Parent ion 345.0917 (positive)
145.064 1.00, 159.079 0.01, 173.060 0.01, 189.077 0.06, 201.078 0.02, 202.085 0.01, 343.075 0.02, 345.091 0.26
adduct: [M+H]+
formula: C17H14ClFN4O
fragments: 189.077 C9H9N4O+
rdbe: 12
groups: amide, benzene ring, aryl fluoride, aryl chloride
smiles: O=C(NCCc1c(F)cccc1Cl)c1ccc(-n2cnnc2)cc1
instrument: Bruker timsTOF Pro 2
collision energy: 40 eV
ccs: 190.2
